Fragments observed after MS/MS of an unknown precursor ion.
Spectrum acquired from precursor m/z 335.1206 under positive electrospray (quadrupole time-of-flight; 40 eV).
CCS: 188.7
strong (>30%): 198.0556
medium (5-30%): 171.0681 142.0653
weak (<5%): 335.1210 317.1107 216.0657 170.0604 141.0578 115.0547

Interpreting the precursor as [M+H]+ gives M = 335.1206 - 1.0073, i.e. 334.1133 Da.
formula_candidates=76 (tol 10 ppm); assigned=C17H16F2N2O3; error=+1.3 ppm; rdbe=10
Consistent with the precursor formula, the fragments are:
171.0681 C11H9NO+, loss of C6H8F2NO2
170.0604 C11H8NO+, loss of C6H9F2NO2
142.0653 C10H8N+, loss of C7H9F2NO3
Candidate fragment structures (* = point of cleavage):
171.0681 *c1ccc(Oc2cccnc2)cc1
170.0604 *c1ccc(Oc2cccnc2)cc1
Output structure C(=O)(c1ccc(Oc2cccnc2)cc1)N1CC(F)(F)CC1CO, formula C17H16F2N2O3.
The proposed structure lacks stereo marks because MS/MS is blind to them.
